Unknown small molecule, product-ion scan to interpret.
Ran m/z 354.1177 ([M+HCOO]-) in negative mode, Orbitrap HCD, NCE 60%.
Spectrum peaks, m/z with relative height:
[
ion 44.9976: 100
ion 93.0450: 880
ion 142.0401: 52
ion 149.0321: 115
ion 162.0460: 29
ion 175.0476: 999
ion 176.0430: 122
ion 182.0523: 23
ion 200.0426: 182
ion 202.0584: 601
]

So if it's [M+HCOO]-, the molecule itself is 354.1177 - 44.9982 = 309.1195 Da.
14 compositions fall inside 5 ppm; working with C14H14F3N5 (-2.0 ppm; RDBE 9).
How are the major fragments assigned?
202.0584 C8H7F3N3-, loss of C7H8N2O2
200.0426 C8H5F3N3-, loss of C7H10N2O2
176.0430 C6H5F3N3-, loss of C9H10N2O2
175.0476 C7H6F3N2-, loss of C8H9N3O2
149.0321 C5H4F3N2-, loss of C10H11N3O2
142.0401 C8H4N3-, loss of C7H11F3N2O2
93.0450 C5H5N2-, loss of C10H10F3N3O2
Substructure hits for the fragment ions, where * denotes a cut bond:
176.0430 *Nc1cc(C(F)(F)F)nc(C)n1
149.0321 *c1cc(C(F)(F)F)nc(*)n1
The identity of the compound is Cc1nc(NC2CN(c3ccccn3)C2)cc(C(F)(F)F)n1, formula C14H14F3N5.
